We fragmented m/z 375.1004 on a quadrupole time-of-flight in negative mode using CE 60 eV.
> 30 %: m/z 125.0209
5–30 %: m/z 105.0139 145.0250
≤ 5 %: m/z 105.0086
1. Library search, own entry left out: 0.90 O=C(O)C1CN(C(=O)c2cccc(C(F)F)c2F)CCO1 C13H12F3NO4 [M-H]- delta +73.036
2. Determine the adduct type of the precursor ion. [M-H]-
3. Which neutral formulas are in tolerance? C18H17FN2O6 (+1.6 ppm), C16H19F3N2O3S (+2.2 ppm), C18H17F5O3 (-5.6 ppm), C13H23F3N2O3S2 (-6.8 ppm), C14H19ClF2N6S (+7.5 ppm); 141 CHNOPSFCl formulas within 10 ppm
4. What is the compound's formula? C16H19F3N2O3S
5. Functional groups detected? amide, sulfonamide, benzene ring, aryl fluoride
6. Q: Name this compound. N-cyclopentyl-1-[3-(difluoromethyl)-2-fluorobenzoyl]azetidine-3-sulfonamide
7. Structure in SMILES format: O=C(c1cccc(C(F)F)c1F)N1CC(S(=O)(=O)NC2CCCC2)C1
